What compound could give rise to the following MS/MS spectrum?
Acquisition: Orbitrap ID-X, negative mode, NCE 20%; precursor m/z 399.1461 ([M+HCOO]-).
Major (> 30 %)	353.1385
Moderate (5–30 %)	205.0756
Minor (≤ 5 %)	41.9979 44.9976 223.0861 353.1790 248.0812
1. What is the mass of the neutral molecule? 354.1481
2. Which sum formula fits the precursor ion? C23H19N4O3-
3. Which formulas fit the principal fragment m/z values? 41.9979 CNO-
4. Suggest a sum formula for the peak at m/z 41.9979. CNO-
5. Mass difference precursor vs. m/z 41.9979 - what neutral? C22H19N3O2
6. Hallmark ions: 41.9979 = cyanate
7. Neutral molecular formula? C22H18N4O
8. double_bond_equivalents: 16
9. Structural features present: amide; benzene ring; pyridine
10. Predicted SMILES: O=C(NCCc1ccncc1)c1cc(-c2ccccn2)nc2ccccc12
